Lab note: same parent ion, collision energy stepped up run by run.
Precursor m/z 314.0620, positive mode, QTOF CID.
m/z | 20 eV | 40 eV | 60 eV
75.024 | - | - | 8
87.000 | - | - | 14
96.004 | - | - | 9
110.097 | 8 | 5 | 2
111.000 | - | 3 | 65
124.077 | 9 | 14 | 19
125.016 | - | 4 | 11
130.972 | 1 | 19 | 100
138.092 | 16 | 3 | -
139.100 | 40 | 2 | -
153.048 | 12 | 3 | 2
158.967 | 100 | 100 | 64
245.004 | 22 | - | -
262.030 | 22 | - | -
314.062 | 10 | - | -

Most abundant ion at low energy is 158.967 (C6H4ClOS+); at high energy it is 130.972 (C5H4ClS+).
1. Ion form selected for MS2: [M+H]+
2. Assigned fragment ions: 262.030 C10H13ClNO3S+, 245.004 C10H10ClO3S+, 158.967 C6H4ClOS+, 139.100 C8H13NO+, 138.092 C8H12NO+, 130.972 C5H4ClS+, 125.016 C7H6Cl+, 124.077 C7H10NO+
3. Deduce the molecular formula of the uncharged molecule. C14H16ClNO3S
4. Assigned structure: C#CC(C)NC(=O)C(C)(C)S(=O)(=O)c1ccc(Cl)cc1
